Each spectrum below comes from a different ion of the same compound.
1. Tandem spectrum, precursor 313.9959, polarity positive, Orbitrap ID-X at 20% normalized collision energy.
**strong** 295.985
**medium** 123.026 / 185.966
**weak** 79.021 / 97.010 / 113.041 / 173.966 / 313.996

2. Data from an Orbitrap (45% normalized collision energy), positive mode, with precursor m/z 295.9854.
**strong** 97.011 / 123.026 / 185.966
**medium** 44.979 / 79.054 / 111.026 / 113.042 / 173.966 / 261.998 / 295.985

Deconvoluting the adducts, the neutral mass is 312.9886 from 313.9959 as [M+H]+; 312.9887 from 295.9854 as [M+H-H2O]+.
Formula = C11H12BrN3OS
Fragments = from the [M+H]+ precursor, 295.985 C11H11BrN3S+; 185.966 C5H5BrN3+; 123.026 C7H7S+
Smiles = Cc1ccsc1C(O)CNc1ncc(Br)cn1
